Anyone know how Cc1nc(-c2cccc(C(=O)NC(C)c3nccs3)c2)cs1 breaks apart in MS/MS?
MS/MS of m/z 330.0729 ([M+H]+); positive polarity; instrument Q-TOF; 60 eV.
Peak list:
# 30-100%
89.0397, 133.0115, 174.0378
# 5-30%
91.0550, 112.0226, 119.0864, 159.0143, 173.0303
